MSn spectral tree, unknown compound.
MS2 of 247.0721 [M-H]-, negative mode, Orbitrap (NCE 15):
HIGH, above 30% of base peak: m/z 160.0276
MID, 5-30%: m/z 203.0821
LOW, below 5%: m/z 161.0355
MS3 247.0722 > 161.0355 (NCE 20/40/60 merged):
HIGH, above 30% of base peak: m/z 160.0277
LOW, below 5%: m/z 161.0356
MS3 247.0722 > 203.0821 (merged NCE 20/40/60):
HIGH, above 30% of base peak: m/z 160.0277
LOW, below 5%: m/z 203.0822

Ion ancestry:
C12H11N2O4- -(C4H6O2)-> C8H5N2O2-
C12H11N2O4- -(CO2)-> C11H11N2O2-
1. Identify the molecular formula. C12H12N2O4
2. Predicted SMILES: CC(C)C(C(=O)O)N1C(=O)c2ccncc2C1=O
